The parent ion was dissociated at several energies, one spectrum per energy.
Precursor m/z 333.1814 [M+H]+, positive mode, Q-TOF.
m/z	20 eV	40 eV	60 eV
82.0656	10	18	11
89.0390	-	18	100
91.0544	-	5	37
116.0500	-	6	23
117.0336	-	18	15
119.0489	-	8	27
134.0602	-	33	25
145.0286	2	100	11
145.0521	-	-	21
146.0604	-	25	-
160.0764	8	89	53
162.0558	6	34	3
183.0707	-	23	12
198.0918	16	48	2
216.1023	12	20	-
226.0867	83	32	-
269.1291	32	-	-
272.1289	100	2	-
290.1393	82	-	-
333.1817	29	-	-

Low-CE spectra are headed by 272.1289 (C16H18NO3+); high-CE spectra are headed by 89.0390 (C7H5+).
Q: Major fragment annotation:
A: 290.1393 C16H20NO4+; 272.1289 C16H18NO3+; 269.1291 C16H17N2O2+; 226.0867 C14H12NO2+; 216.1023 C13H14NO2+; 198.0918 C13H12NO+; 162.0558 C9H8NO2+; 160.0764 C10H10NO+
Q: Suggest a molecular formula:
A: C18H24N2O4
Q: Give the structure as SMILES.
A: CCOC1CC(O)(CNC(=O)C2CN(C)C(=O)c3ccccc32)C1
